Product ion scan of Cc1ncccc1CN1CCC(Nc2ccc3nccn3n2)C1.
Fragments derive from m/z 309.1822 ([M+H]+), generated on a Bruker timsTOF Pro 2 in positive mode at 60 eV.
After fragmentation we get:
strong (>30%): 106.0663 161.0834 120.0566 77.0400
medium (5-30%): 79.0557 135.0674 93.0584 78.0365 108.0817 93.0457 202.1098 134.0726
Collision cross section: 178.5
